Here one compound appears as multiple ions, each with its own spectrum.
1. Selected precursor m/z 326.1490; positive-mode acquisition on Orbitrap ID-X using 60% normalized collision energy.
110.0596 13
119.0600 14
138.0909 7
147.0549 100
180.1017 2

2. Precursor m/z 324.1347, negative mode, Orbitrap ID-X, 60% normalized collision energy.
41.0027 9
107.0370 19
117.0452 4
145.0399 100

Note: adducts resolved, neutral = 325.1417 from 326.1490 as [M+H]+, 325.1420 from 324.1347 as [M-H]-.
Empirical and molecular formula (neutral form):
C18H19N3O3
Annotate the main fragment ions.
from the [M+H]+ precursor, 147.0549 C8H7N2O+; 138.0909 C8H12NO+; 119.0600 C7H7N2+; 110.0596 C6H8NO+
Identify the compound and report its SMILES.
CCOc1ccc(NC(=O)CC2Nc3ccccc3NC2=O)cc1
